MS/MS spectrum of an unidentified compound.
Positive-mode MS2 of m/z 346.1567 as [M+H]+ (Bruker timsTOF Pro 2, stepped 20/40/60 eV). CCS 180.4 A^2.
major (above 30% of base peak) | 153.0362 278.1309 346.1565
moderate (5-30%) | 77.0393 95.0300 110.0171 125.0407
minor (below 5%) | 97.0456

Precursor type [M+H]+; M(neutral) = 346.1567 - 1.0073 = 345.1494 Da.
Taking C18H20FN3O3 from the 59 candidates at 10 ppm (+1.6 ppm error, RDBE 10).
Fragment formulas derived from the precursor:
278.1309 C14H17FN3O2+, loss of C4H4O
153.0362 C8H6FO2+, loss of C10H15N3O
125.0407 C7H6FO+, loss of C11H15N3O2
95.0300 C6H4F+, loss of C12H17N3O3
Likely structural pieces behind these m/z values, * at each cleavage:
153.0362 *C(=O)c1ccc(F)c(OC)c1
125.0407 *c1ccc(F)c(OC)c1
95.0300 *c1ccc(F)c(*)c1
Formula C18H20FN3O3 - structure COc1cc(C(=O)N2CCCC(c3noc(C4CC4)n3)C2)ccc1F.
